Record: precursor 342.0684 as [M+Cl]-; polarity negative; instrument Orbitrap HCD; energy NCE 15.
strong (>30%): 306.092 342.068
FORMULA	C14H17N3O3S
GROUPS	ester; amide; methoxy; pyridine; thiophene
SMILES	COC(=O)c1cnc(NCCCNC(C)=O)c2ccsc12
